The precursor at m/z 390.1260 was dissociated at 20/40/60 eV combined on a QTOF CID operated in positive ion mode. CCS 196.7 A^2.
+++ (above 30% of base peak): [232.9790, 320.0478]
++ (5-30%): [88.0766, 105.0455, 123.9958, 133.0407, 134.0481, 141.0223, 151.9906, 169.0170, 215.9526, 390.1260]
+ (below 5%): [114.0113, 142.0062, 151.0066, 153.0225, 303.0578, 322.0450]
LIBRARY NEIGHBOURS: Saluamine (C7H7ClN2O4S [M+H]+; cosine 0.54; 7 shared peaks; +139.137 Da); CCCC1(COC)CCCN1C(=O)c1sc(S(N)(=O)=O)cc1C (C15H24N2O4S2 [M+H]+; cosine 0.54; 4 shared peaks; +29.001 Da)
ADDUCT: [M+H]+
FORMULA: C16H24ClN3O4S
SMILES: CCC(C)(C)NC(=O)c1ccc(NS(=O)(=O)N2CC(OC)C2)cc1Cl
